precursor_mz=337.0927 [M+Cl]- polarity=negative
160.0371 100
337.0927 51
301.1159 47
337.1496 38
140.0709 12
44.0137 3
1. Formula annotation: C14H17F3N2O2
2. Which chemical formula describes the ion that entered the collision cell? C14H17ClF3N2O2-
3. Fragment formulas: 301.1159 C14H16F3N2O2-, 160.0371 C7H5F3N-, 140.0709 C7H10NO2-
4. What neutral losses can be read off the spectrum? ClH (hydrogen chloride) to 301.1159
5. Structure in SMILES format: O=C(NCCC(O)C1CC1)Nc1cccc(C(F)(F)F)c1
6. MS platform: Orbitrap ID-X
7. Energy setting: NCE 20%
